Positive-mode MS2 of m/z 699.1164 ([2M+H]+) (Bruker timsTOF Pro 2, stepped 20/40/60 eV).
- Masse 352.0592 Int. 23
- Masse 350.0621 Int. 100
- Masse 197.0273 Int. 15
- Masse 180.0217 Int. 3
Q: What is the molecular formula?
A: C17H16ClNO3S
Q: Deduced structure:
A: Cc1ccc(S(C)(=O)=O)cc1C(=O)N1Cc2cccc(Cl)c2C1
Q: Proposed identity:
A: 4-chloro-2-(5-methanesulfonyl-2-methylbenzoyl)-2,3-dihydro-1H-isoindole
